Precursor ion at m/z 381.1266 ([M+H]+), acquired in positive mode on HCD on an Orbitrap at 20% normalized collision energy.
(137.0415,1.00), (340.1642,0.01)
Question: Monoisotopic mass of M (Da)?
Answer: 380.1195
Question: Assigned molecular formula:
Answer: C21H20N2O3S
Question: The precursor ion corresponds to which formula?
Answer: C21H21N2O3S+
Question: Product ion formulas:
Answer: 137.0415 C8H9S+
Question: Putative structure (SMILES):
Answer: CSc1ccc(Cn2nc(-c3ccc4c(c3)OCCCO4)ccc2=O)cc1
